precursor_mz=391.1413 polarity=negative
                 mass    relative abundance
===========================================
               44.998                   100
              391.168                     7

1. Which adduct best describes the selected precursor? [M+HCOO]-
2. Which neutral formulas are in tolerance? C20H18N4O2 (+0.4 ppm), C10H16F2N10O2 (+1.5 ppm), C14H25F3O4S (+1.5 ppm); 38 CHNOPSFCl formulas within 5 ppm
3. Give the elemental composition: C20H18N4O2
4. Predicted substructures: amide; benzene ring; indole
5. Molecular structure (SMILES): Cn1cc(CC(=O)NCc2nc(-c3ccccc3)no2)c2ccccc21
6. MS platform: Orbitrap ID-X
7. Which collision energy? NCE 20
